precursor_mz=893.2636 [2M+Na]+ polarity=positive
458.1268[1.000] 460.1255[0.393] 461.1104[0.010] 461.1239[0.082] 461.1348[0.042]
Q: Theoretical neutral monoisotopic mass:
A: 435.1361
Q: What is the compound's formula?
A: C21H23ClFN3O4
Q: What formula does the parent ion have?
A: C42H46Cl2F2N6NaO8+
Q: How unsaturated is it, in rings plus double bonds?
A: 11
Q: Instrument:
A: Bruker timsTOF Pro 2
Q: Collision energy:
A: 40 eV
Q: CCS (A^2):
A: 283.6
